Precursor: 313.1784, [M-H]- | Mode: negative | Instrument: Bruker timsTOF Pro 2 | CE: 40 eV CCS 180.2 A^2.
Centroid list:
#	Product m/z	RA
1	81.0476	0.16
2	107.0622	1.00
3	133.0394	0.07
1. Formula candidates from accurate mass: C16H22N6O (+0.5 ppm), C15H27ClN4O (-5.3 ppm), C10H24F2N6O3 (-6.7 ppm), C10H27ClN6O3 (+7.5 ppm); 22 CHNOPSFCl formulas within 10 ppm
2. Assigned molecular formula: C16H22N6O
3. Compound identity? 4-methyl-3-(1-methyl-1H-imidazol-2-yl)-N-(2-methylpyridin-4-yl)piperazine-1-carboxamide
4. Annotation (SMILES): Cc1cc(NC(=O)N2CCN(C)C(c3nccn3C)C2)ccn1
